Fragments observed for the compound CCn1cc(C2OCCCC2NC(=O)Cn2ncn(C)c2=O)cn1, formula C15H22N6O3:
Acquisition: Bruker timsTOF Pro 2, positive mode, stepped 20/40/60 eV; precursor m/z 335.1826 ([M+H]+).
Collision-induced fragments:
- intense, >30%: 179.1187 [C10H15N2O+]
- moderate, 5-30%: 109.0767 [C6H9N2+] / 151.0872 [C8H11N2O+] / 81.0450 [C4H5N2+] / 112.0514 [C4H6N3O+] / 123.0922 [C7H11N2+] / 157.0727 [C5H9N4O2+] / 335.1831 [C15H23N6O3+]
- faint, <5%: 239.1145 [C10H15N4O3+] / 317.1723 [C15H21N6O2+] / 97.0767 [C5H9N2+] / 140.0465 [C5H6N3O2+]
Ion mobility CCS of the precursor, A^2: 170.8
